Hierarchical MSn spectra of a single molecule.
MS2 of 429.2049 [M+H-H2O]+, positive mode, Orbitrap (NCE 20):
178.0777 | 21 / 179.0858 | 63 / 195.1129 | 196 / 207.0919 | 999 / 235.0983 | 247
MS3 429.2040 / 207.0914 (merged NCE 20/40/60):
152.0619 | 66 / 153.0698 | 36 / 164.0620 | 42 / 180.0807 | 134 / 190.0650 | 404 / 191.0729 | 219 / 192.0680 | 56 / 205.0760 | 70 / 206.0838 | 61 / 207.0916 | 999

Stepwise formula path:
C24H25N6O2+, minus C10H14N4O2 gives C14H11N2+
- Which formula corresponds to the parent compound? C24H26N6O3
- Which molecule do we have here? Olmesartan
- Tentative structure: CCCc1nc(C(C)(C)O)c(C(=O)O)n1Cc1ccc(-c2ccccc2-c2nn[nH]n2)cc1
